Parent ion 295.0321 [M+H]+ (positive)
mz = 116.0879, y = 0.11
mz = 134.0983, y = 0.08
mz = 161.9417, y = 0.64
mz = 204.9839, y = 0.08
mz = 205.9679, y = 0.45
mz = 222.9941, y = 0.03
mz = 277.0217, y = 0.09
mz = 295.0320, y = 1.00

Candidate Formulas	C9H9F6O2P (+1.3 ppm), C10H12ClFN2O3S (+2.4 ppm), C14H9F2O3P (-3.1 ppm), C6H11ClF3N4O2P (-4.1 ppm); 76 CHNOPSFCl formulas within 10 ppm
Formula	C10H12ClFN2O3S
Fragments	277.0217 C10H11ClFN2O2S+; 205.9679 C6H5ClNO3S+; 116.0879 C6H11FN+
Groups	amide; morpholine; aryl chloride
Smiles	O=C(c1snc(O)c1Cl)N1CCOC(CCF)C1
Name	4-chloro-5-[2-(2-fluoroethyl)morpholine-4-carbonyl]-1,2-thiazol-3-ol
Instrument	Bruker timsTOF Pro 2
Collision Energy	20 eV
Ccs	159.0
